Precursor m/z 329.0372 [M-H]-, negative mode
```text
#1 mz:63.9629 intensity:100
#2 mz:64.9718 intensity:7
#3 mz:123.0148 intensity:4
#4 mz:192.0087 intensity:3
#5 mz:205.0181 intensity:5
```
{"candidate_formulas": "C13H15ClN2O4S (+1.1 ppm), C8H9F3N4O7 (+6.5 ppm), C10H15FO9S (+7.3 ppm); 106 CHNOPSFCl formulas within 10 ppm", "formula": "C13H15ClN2O4S", "groups": "sulfone, alcohol, benzene ring, aryl chloride", "smiles": "c1cc(Cl)ccc1-c1noc(C(C)S(=O)(=O)CCCO)n1", "instrument": "Bruker timsTOF Pro 2", "collision_energy": "60 eV", "ccs": "174.1"}
